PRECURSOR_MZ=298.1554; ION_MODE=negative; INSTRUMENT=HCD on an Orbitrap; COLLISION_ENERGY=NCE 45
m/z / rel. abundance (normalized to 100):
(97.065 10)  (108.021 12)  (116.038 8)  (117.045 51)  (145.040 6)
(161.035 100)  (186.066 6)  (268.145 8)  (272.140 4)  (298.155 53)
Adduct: [M-H]-
Neutral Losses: CH2O (formaldehyde) to 268.145
Formula: C17H21N3O2
Smiles: O=C(c1cccc2[nH]cnc12)N1CCOCC2(CCCC2)C1
